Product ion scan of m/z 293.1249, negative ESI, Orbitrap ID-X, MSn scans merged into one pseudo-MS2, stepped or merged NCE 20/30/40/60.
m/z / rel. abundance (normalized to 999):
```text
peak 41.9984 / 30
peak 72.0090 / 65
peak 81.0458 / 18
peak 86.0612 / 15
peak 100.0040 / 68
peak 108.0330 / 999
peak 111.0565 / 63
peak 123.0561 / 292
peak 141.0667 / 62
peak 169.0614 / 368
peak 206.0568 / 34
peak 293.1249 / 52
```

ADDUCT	[M-H]-
FORMULA	C13H18N4O4
FRAGMENTS	206.0568 C9H8N3O3-, 169.0614 C7H9N2O3-, 141.0667 C6H9N2O2-, 123.0561 C6H7N2O-, 111.0565 C5H7N2O-, 108.0330 C5H4N2O-
NEUTRAL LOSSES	C4H9NO (morpholine) to 206.0568
RDBE	7
GROUPS	amide; methoxy; urea; pyridine; morpholine
SMILES	COc1ccc(NC(=O)NCC(=O)N2CCOCC2)cn1
